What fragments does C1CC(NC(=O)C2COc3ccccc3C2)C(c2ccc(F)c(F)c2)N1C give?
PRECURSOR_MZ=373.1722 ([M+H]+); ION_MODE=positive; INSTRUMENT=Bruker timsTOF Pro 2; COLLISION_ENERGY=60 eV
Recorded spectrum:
**less abundant, 5-30%** 77.039 [C6H5+]; 79.054 [C6H7+]; 103.054 [C8H7+]; 133.045 [C9H6F+]; 133.065 [C9H9O+]; 145.045 [C10H6F+]; 153.051 [C9H7F2+]; 154.048 [C8H6F2N+]; 165.051 [C10H7F2+]; 179.055 [C10H7F2N+]; 180.062 [C10H8F2N+]; 181.070 [C10H9F2N+]; 194.078 [C11H10F2N+]
**abundant, above 30% of base peak** 105.070 [C8H9+]; 127.036 [C7H5F2+]; 196.094 [C11H12F2N+]
CCS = 184.6
